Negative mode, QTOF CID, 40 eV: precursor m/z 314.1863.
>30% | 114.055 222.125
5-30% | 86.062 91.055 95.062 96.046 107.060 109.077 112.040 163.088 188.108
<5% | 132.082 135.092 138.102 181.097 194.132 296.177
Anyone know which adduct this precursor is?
[M-H]-
Which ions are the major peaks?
222.125 C11H16N3O2-; 188.108 C12H14NO-; 163.088 C9H11N2O-; 114.055 C5H8NO2-; 112.040 C5H6NO2-; 107.060 C6H7N2-; 91.055 C7H7-; 86.062 C4H8NO-
Which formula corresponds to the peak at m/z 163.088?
C9H11N2O-
What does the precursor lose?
C7H8 (toluene) to 222.125
Based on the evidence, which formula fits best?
C18H25N3O2
Compound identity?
3-(3,5-dimethyl-1H-pyrazol-4-yl)-N-(2-hydroxy-3-phenylpropyl)-2-methylpropanamide
Structure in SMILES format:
Cc1n[nH]c(C)c1CC(C)C(=O)NCC(O)Cc1ccccc1
